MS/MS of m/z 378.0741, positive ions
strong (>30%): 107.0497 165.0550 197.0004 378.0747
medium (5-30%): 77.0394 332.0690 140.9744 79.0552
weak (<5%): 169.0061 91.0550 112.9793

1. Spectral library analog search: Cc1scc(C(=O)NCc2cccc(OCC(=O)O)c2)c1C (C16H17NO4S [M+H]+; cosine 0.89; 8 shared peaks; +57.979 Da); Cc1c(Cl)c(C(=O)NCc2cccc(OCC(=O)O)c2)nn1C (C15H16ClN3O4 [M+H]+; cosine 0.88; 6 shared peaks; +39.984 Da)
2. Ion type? [M+H]+
3. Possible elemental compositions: C18H16ClNO6 (+0.6 ppm), C13H17Cl2N5O4 (+2.8 ppm), C10H17ClFN3O9 (+8.2 ppm); 152 CHNOPSFCl formulas within 10 ppm
4. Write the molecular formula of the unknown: C18H16ClNO6
5. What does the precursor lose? CH2O2 (formic acid (or H2O + CO)) to 332.0690
6. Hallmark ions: 91.0550 = benzyl/tropylium; 77.0394 = phenyl
7. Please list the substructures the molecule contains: carboxylic acid; amide; benzene ring; aryl chloride
8. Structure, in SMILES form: O=C(O)COc1cccc(CNC(=O)c2cc(Cl)c3c(c2)OCCO3)c1
9. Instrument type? Bruker timsTOF Pro 2
10. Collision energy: 20/40/60 eV combined
11. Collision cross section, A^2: 188.6
